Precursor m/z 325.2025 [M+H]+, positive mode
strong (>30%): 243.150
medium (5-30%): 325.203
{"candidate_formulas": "C11H26ClFN8 (-0.2 ppm), C19H24N4O (+0.7 ppm), C19H32S2 (+2.1 ppm), C12H21FN10 (+5.4 ppm), C16H28N4OS (-9.7 ppm); 24 CHNOPSFCl formulas within 10 ppm", "formula": "C19H24N4O", "precursor_ion": "C19H25N4O+", "fragments": "243.150 C15H19N2O+", "rdbe": "10", "groups": "amide, pyridine, piperidine, pyrazole", "smiles": "n1cc(C)cn1CC1CCCCN1C(=O)C1CC1c1cccnc1", "instrument": "Bruker timsTOF Pro 2", "collision_energy": "20 eV", "ccs": "184.1"}
